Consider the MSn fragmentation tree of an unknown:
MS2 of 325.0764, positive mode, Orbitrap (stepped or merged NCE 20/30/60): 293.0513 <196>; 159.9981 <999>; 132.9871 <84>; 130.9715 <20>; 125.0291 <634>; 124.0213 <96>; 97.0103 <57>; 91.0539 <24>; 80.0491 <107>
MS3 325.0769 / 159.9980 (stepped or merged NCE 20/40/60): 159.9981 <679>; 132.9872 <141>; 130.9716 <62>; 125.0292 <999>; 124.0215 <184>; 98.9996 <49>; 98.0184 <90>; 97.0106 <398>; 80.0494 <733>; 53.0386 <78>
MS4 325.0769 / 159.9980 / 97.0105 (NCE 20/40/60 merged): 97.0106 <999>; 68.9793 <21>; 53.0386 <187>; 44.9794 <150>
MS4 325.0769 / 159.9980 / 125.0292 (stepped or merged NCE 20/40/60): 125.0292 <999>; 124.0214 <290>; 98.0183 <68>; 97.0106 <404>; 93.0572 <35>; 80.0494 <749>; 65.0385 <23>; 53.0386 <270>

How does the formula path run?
C15H18ClN2O2S+, minus C9H11NO2 gives C6H7ClNS+, minus CH2ClN gives C5H5S+
C15H18ClN2O2S+, minus C9H11NO2 gives C6H7ClNS+, minus Cl gives C6H7NS+
ADDUCT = [M+H]+
FORMULA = C15H17ClN2O2S
SMILES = COC(CNC(=O)Nc1ccccc1C)c1ccc(Cl)s1
